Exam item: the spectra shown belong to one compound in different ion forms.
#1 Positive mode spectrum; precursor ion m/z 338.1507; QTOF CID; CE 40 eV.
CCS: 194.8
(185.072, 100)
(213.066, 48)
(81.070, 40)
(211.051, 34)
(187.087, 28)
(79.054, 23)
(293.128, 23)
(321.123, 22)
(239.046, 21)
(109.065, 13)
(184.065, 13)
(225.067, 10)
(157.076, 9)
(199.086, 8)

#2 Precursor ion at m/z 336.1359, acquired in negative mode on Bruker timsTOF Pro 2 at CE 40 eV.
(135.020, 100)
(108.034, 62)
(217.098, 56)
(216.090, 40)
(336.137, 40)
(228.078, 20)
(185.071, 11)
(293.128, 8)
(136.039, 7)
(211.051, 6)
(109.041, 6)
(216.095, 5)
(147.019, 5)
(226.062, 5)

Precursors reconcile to 337.1434 from 338.1507 as [M+H]+, 337.1432 from 336.1359 as [M-H]-.
Question: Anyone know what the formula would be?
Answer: C19H19N3O3
Question: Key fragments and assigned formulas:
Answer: from the [M+H]+ precursor, 213.066 C12H9N2O2+; 211.051 C12H7N2O2+; 187.087 C11H11N2O+; 185.072 C11H9N2O+; 81.070 C6H9+
Question: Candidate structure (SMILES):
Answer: NC(=O)c1cccc(Oc2ccc(NC(=O)C3CC3C3CC3)cn2)c1
